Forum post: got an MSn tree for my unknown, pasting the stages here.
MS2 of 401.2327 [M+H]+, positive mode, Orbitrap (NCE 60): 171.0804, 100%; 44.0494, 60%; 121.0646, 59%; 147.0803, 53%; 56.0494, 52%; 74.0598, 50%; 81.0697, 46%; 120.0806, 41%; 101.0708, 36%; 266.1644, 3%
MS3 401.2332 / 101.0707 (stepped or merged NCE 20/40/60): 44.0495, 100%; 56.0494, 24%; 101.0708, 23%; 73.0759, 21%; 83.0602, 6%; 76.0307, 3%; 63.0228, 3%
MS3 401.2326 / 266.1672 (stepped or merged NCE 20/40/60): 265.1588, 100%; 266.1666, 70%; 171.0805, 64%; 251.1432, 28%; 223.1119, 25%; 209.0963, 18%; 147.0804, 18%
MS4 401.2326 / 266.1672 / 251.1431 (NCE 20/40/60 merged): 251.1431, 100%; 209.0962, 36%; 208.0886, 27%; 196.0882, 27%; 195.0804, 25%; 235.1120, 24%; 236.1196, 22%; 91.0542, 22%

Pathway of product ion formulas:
C24H33O5+, minus C5H11O4 gives C19H22O+, minus CH3 gives C18H19O+
formula	C24H32O5
class	Pregnane steroids
smiles	CCC(=O)OC1(C(C)=O)CCC2C3CCC4=CC(=O)C=CC4(C)C3C(O)CC21C
name	deprodone propionate
